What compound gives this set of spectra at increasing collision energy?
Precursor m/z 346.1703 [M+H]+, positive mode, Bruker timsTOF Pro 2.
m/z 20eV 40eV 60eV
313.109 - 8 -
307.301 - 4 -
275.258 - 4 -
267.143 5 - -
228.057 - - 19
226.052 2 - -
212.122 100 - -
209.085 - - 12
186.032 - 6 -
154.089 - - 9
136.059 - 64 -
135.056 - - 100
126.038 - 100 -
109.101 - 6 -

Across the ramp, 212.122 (C10H18N3S+) is the base peak at the low end and 135.056 (C7H7N2O+) at the high end.
Chemical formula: C17H23N5OS
Output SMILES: N(C(=O)N1CCN(Cc2csc(CC)n2)CC1)c1ccncc1C
